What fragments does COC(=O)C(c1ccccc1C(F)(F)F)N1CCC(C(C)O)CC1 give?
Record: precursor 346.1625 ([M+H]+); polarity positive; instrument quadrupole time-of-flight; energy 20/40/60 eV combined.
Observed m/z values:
82.0655: 2 C5H8N+ / 110.0972: 6 C7H12N+ / 127.0362: 12 / 128.1077: 2 C7H14NO+ / 155.0309: 23 / 159.0424: 14 C8H6F3+ / 186.0530: 6 C9H7F3N+ / 189.0528: 29 C9H8F3O+ / 217.0475: 5 C10H8F3O2+ / 218.0787: 6 C10H11F3NO+ / 246.0738: 5 C11H11F3NO2+ / 268.1306: 3 C15H17F3N+ / 286.1417: 23 C15H19F3NO+ / 328.1517: 5 C17H21F3NO2+ / 346.1631: 100 C17H23F3NO3+
Ion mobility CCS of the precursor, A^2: 172.2
